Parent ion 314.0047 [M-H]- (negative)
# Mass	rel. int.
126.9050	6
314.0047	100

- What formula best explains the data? C12H14INO
- Annotated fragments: 126.9050 I-
- Motif-indicating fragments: 126.9050 = iodide
- Annotation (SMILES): O=C(Nc1ccc(I)cc1)C1CCCC1
- So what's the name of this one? N-(4-iodophenyl)cyclopentanecarboxamide
- Instrument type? Orbitrap ID-X
- CE: NCE 20%
